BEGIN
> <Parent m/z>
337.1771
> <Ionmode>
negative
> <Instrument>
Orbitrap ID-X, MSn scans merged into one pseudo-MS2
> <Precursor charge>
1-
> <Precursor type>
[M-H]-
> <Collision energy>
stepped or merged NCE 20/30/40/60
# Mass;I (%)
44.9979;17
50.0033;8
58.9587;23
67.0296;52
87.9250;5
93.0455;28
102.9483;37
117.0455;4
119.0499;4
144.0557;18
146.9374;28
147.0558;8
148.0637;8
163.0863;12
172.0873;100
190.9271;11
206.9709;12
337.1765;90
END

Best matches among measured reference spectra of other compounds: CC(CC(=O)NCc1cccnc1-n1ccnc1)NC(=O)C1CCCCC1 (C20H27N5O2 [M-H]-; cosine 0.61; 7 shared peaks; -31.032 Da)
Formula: C18H22N6O
Product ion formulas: 144.0557 C8H6N3-; 93.0455 C5H5N2-; 67.0296 C3H3N2-
Connectivity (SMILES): Cc1nn(C)c(C)c1CCC(=O)NCc1ccc(-n2ccnc2)nc1
